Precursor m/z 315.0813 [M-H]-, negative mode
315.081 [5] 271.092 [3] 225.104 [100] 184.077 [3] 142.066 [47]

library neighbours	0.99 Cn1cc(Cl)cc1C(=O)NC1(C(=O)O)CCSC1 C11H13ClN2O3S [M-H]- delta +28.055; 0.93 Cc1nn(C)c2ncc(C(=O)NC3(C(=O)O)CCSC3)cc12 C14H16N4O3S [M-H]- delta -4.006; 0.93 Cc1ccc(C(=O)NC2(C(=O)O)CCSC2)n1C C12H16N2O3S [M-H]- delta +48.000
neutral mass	316.0882
candidate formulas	C16H16N2O3S (+1.3 ppm), C12H15F2N4O2P (-4.7 ppm), C13H18Cl2N4O (+8.9 ppm), C12H18ClN4O2P (+9.4 ppm); 63 CHNOPSFCl formulas within 10 ppm
formula	C16H16N2O3S
smiles	Cc1cc(C(=O)NC2(C(=O)O)CCSC2)c2ccccc2n1
instrument	Bruker timsTOF Pro 2
collision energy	20/40/60 eV combined
ccs	178.6
